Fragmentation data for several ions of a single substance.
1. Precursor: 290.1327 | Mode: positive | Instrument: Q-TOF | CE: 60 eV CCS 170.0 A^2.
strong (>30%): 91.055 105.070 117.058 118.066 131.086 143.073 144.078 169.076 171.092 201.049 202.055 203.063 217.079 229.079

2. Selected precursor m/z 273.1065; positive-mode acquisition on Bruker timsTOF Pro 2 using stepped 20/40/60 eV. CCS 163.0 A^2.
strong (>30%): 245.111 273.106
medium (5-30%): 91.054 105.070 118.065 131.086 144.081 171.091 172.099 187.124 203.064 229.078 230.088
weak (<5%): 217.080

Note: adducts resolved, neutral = 289.1254 from 290.1327 as [M+H]+, 289.1258 from 273.1065 as [M+H-NH3]+.
Which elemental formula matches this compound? C15H19N3OS. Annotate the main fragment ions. from the [M+H]+ precursor, 229.079 C13H13N2S+, 201.049 C11H9N2S+, 171.092 C11H11N2+, 105.070 C8H9+, 91.055 C7H7+. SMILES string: CC(Sc1nccn1-c1ccc(C(C)C)cc1)C(N)=O.
